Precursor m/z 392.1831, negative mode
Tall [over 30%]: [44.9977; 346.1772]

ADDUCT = [M+HCOO]-
NEUTRAL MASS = 347.1845
CANDIDATE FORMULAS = C18H25N3O4 (+1.1 ppm), C21H24F3N (-3.4 ppm), C16H30NO5P (-3.6 ppm); 19 CHNOPSFCl formulas within 5 ppm
FORMULA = C18H25N3O4
NEUTRAL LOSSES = CH2O2 (formic acid from the adduct) to 346.1772
GROUPS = amide, methoxy, benzene ring, pyrazole
SMILES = CCCCOc1ccc(C(C)NC(=O)c2cc(=O)[nH]n2C)cc1OC
INSTRUMENT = Orbitrap ID-X
COLLISION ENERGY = NCE 15%
